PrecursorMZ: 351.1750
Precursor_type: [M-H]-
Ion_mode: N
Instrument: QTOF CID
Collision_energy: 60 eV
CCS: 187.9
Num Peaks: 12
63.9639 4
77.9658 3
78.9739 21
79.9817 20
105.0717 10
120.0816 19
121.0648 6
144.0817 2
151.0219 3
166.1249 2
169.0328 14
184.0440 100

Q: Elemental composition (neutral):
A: C18H28N2O3S
Q: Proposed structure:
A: Cc1ccc(C)c(S(=O)(=O)NC(C)(C)C(=O)NCC2CCCC2)c1
